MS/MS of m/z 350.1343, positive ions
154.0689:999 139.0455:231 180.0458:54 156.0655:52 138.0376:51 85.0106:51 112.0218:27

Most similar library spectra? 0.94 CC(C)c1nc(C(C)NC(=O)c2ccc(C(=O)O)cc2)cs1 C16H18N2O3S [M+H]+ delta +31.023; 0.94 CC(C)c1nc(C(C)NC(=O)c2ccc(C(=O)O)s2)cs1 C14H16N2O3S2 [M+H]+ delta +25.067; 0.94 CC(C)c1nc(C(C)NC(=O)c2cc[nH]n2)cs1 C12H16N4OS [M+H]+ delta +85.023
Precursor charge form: [M+H]+
exact_mass_neutral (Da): 349.1260
Neutral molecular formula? C17H20FN3O2S
How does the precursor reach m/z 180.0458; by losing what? C8H14N2S
Putative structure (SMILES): CC(=O)Nc1ccc(F)c(C(=O)NC(C)c2csc(C(C)C)n2)c1
MS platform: Bruker timsTOF Pro 2
Energy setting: 40 eV
Collision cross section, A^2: 183.2
